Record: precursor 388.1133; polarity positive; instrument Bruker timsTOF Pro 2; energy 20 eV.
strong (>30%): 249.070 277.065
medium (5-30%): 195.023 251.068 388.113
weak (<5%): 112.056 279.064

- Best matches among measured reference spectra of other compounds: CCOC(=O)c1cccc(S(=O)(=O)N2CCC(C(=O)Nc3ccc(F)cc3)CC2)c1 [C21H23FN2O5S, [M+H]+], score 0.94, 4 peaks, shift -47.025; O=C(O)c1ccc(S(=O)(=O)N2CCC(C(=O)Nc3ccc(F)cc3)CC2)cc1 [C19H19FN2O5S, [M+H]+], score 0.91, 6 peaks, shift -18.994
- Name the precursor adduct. [M+H]+
- Based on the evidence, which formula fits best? C19H18FN3O3S
- Annotation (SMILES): N#Cc1ccc(S(=O)(=O)N2CCC(C(=O)Nc3ccc(F)cc3)CC2)cc1
